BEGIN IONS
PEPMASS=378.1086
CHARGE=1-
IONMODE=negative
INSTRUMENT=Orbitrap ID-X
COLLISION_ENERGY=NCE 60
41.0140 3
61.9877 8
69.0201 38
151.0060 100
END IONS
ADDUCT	[M+HCOO]-
CANDIDATE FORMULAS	C9H21F2N5O2S2 (-0.2 ppm), C14H16ClN7O (-0.3 ppm), C16H19ClF3NO (-1.0 ppm), C11H25ClNO6P (-1.2 ppm), C13H20ClN3O5 (+3.7 ppm); 36 CHNOPSFCl formulas within 5 ppm
FORMULA	C14H16ClN7O
SMILES	c12ccc(Cl)cc1ncn2CCNC(=O)CCCn1cnnn1
